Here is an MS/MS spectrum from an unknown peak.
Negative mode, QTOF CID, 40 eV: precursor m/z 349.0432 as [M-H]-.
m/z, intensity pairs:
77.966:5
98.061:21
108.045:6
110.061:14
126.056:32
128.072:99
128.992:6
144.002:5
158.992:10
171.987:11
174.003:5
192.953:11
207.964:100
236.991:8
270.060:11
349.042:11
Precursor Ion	C13H15ClFN2O4S-
Formula	C13H16ClFN2O4S
Rdbe	6
Smiles	NC(=O)C1(CNS(=O)(=O)c2ccc(F)cc2Cl)CCOCC1
